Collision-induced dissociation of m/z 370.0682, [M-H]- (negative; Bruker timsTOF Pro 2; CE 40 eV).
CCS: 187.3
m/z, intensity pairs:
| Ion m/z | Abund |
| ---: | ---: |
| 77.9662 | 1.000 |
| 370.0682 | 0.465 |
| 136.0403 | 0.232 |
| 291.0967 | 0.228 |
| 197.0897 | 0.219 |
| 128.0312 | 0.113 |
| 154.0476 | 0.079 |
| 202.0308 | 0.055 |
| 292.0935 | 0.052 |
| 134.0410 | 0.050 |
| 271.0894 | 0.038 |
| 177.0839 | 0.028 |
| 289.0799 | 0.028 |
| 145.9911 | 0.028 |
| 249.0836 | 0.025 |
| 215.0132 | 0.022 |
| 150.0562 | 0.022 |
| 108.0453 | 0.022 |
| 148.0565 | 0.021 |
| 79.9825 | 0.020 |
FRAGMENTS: 291.0967 C15H13F2N2O2-; 136.0403 C7H6NO2-; 77.9662 NO2S-
FORMULA: C15H15F2N3O4S
RDBE: 9
SMILES: NS(=O)(=O)c1ccc(C(=O)N2CCN(c3cc(F)ccc3F)CC2)o1
